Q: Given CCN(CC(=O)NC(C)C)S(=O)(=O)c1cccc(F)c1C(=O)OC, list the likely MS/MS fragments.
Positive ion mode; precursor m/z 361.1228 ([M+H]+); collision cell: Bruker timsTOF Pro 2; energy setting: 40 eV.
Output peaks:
Tall, over 30%	153.0355 [C8H6FO2+]	216.9972 [C8H6FO4S+]	213.9977 [C8H5FNO3S+]	201.9977 [C7H5FNO3S+]
Medium, 5 to 30%	202.9816 [C7H4FO4S+]	138.0121 [C7H3FO2+]	186.9864 [C7H4FO3S+]	218.9944
CCS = 174.3
